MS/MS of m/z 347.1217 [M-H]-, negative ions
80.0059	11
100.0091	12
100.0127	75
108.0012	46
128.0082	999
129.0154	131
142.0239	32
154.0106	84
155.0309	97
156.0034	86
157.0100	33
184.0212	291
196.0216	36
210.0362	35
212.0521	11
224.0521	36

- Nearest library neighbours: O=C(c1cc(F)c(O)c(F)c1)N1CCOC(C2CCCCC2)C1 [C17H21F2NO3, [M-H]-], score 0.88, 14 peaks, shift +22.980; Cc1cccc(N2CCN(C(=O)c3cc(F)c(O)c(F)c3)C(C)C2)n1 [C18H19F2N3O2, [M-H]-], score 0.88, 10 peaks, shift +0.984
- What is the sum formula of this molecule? C18H18F2N2O3
- Identify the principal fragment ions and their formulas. 184.0212 C8H4F2NO2-, 156.0034 C7H2F2O2-, 154.0106 C7H2F2NO-, 128.0082 C6H2F2O-, 100.0127 C5H2F2-
- Functional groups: amide, phenol, benzene ring, pyridine, aryl fluoride
- Structure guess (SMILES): O=C(c1cc(F)c(O)c(F)c1)N(Cc1ccncc1)CC1CCCO1
- Instrument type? Bruker timsTOF Pro 2
- Which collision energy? 60 eV
- CCS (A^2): 185.5
